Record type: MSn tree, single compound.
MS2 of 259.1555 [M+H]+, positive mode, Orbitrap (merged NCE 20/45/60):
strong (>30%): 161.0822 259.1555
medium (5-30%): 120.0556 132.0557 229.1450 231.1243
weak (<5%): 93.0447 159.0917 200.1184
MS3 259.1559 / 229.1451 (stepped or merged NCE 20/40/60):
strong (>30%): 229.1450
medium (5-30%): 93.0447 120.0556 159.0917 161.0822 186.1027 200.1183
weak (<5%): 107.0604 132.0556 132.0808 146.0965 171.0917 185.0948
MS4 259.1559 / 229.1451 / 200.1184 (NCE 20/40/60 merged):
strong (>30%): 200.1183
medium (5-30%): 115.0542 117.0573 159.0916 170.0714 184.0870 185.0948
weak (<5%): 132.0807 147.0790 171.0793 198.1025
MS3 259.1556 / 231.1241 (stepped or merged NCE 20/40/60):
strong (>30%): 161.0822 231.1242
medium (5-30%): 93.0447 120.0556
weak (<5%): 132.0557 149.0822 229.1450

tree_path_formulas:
C14H19N4O+, minus CH2O gives C13H17N4+, minus CH3N gives C12H14N3+
C14H19N4O+, minus C2H4 gives C12H15N4O+
1. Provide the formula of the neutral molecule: C14H18N4O
2. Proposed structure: Cc1nc(N2CCC3(CCO3)CC2)c2cc[nH]c2n1
